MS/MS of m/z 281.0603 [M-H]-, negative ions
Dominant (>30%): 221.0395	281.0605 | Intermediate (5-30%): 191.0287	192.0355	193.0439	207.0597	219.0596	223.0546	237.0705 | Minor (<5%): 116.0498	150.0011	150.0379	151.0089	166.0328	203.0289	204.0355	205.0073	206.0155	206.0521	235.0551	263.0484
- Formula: C12H14N2O4S
- Key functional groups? carboxylic acid; thiophene; pyrimidine
- Predicted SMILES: CCc1c(C)sc2[nH]c(COCC(=O)O)nc(=O)c12
- MS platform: Bruker timsTOF Pro 2
- Collision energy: stepped 20/40/60 eV
- Collision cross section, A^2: 164.3
